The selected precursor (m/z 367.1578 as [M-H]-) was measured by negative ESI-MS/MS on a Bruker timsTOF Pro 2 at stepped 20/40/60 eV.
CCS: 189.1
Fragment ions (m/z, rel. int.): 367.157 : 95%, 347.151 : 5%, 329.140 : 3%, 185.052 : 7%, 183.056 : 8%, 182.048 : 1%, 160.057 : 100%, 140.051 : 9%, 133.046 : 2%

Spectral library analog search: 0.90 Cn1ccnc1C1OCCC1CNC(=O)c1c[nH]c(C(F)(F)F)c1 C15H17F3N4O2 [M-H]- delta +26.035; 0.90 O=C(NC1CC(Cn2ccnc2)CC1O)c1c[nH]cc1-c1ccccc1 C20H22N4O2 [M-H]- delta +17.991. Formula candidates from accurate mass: C20H21FN4O2 (+0.6 ppm), C16H29FO6S (-4.9 ppm), C22H24O5 (+7.3 ppm); 71 CHNOPSFCl formulas within 10 ppm. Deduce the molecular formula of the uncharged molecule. C20H21FN4O2. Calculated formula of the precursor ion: C20H20FN4O2-. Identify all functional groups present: amide; alcohol; benzene ring; pyrazole; aryl fluoride. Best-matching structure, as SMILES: O=C(NC1CC(Cn2cccn2)CC1O)c1c[nH]cc1-c1ccccc1F.
